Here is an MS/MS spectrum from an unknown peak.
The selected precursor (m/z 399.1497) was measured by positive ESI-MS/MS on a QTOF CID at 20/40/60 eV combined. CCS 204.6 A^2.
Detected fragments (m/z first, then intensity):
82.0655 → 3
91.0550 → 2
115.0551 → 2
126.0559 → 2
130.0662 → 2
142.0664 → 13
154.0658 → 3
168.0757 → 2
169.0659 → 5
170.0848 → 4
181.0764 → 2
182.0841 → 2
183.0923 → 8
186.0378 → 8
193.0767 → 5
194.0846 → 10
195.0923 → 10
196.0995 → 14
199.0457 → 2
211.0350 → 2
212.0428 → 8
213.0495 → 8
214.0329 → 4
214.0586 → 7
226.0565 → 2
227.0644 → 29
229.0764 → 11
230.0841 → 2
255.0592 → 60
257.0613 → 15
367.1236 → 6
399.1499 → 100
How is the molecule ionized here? [M+H]+
Monoisotopic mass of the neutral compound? 398.1413
State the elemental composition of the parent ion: C20H23N4O3S+
Give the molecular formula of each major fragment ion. 367.1236 C19H19N4O2S+; 255.0592 C14H11N2OS+; 227.0644 C13H11N2S+; 213.0495 C12H9N2S+
Formula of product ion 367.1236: C19H19N4O2S+
What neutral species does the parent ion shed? CH4O (methanol) to 367.1236
Which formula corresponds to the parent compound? C20H22N4O3S
Compute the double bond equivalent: 12
Which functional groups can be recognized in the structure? amide, methoxy, carbamate, benzene ring, pyrrolidine, thiophene, pyrazole
Deduced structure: COC(=O)N1CCC(NC(=O)c2cc3c(C)nn(-c4ccccc4C)c3s2)C1
